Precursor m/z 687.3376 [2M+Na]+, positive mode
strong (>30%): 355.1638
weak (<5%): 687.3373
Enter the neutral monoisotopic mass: 332.1736. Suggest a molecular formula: C18H24N2O4. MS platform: Bruker timsTOF Pro 2. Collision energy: 20 eV. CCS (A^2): 254.2.
